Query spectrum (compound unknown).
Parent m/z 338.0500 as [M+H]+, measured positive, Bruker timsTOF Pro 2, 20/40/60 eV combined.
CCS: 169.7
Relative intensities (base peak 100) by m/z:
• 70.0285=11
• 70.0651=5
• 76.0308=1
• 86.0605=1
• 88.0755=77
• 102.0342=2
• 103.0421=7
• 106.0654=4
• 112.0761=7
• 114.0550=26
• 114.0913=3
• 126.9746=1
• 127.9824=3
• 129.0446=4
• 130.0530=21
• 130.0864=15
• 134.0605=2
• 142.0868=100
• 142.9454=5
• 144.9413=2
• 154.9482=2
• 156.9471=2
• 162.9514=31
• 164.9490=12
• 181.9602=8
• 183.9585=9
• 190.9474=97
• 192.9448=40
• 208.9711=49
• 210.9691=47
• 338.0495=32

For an [M+H]+ ion, the uncharged species has mass 338.0500 - 1.0073 = 337.0427 Da.
Elemental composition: C14H16BrN3O2, +0.4 ppm, RDBE 8.
Observed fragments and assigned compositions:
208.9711 C8H6BrN2+, loss of C6H11NO2
142.0868 C7H12NO2+, loss of C7H5BrN2
130.0530 C8H6N2+, loss of C6H11BrNO2
114.0550 C5H8NO2+, loss of C9H9BrN2
88.0755 C4H10NO+, loss of C10H7BrN2O
Assigned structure N#Cc1cc(Br)ccc1NCCC(=O)N1CCOCC1; molecular formula C14H16BrN3O2.
